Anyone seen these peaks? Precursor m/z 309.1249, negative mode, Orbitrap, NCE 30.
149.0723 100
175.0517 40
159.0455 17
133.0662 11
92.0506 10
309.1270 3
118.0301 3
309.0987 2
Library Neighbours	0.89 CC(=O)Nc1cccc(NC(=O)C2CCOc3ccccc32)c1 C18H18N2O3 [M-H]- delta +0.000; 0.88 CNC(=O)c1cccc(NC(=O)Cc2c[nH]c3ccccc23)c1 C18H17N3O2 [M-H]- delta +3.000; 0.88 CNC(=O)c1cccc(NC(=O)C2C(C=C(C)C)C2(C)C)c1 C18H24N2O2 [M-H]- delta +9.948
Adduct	[M-H]-
Neutral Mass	310.1317
Formula	C18H18N2O3
Precursor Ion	C18H17N2O3-
Groups	amide; benzene ring
Smiles	N(C)C(=O)c1cccc(NC(=O)C2CCOc3ccccc32)c1
